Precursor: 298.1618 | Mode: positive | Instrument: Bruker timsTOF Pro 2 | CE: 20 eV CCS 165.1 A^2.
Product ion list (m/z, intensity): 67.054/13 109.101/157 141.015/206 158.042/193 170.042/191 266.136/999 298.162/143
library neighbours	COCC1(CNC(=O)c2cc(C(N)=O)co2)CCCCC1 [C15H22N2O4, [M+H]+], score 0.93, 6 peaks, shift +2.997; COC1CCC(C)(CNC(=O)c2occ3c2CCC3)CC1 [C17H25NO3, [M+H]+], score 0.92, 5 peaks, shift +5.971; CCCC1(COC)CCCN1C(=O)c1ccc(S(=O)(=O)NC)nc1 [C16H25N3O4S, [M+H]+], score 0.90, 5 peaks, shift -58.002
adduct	[M+H]+
formula	C16H21F2NO2
smiles	COCCC1(CNC(=O)c2cc(F)ccc2F)CCCC1
name	2,5-difluoro-N-{[1-(2-methoxyethyl)cyclopentyl]methyl}benzamide
